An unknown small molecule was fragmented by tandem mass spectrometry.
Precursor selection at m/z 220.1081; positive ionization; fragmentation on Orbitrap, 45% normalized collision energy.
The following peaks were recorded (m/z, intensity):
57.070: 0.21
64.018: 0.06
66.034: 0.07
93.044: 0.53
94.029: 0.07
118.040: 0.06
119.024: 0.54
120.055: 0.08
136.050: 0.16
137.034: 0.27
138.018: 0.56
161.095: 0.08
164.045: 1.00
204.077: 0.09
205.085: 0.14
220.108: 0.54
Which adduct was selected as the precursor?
[M+H]+
Composition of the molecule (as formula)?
C11H13N3O2
Report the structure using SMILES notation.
CC(C)(C)c1nnc2ccc(C(=O)O)cn12
